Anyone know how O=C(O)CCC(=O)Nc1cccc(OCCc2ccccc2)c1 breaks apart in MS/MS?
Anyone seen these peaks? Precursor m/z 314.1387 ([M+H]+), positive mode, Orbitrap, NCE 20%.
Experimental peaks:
105.070 100 C8H9+
296.128 75 C18H18NO3+
214.123 43 C14H16NO+
101.023 7 C4H5O3+
110.060 4 C6H8NO+
314.137 2
122.060 2 C7H8NO+
192.065 2 C10H10NO3+
